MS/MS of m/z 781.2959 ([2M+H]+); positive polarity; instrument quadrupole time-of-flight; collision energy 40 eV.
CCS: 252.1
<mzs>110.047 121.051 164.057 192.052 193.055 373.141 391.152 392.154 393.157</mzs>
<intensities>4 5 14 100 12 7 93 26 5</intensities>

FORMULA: C20H18N6O3
GROUPS: amide, benzene ring
SMILES: Cc1cccc(Oc2cccc(NC(=O)CCc3nc(-c4nnc[nH]4)no3)c2)c1
